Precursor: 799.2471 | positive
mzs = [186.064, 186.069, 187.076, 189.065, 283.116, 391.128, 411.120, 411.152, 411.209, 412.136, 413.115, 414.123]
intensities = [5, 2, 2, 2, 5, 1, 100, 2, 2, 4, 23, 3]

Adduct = [2M+Na]+
Formula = C19H21ClN4O3
Smiles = CCC(CNC(=O)c1cc(Cn2cc(C)cn2)on1)Oc1ccccc1Cl
Instrument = Bruker timsTOF Pro 2
Collision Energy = 60 eV
Ccs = 263.3
